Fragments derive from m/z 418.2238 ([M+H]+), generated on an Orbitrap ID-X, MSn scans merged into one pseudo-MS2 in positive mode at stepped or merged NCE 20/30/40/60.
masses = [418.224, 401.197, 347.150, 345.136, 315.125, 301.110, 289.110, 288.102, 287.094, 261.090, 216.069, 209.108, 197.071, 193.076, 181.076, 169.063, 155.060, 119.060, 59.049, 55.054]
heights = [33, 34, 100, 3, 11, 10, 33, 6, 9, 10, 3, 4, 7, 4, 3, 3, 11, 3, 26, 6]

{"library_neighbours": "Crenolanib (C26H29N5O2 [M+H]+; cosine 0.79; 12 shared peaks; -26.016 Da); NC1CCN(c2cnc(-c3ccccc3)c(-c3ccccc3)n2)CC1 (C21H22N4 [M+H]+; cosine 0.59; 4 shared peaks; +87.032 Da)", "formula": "C24H27N5O2", "neutral_losses": "H3N (ammonia) to 401.197", "class": "Organoheterocyclic compounds > Quinolines and derivatives > Aminoquinolines and derivatives", "smiles": "COCCOc1ccc2c(c1)ncn2-c1ccc2cccc(N3CCC(N)CC3)c2n1"}
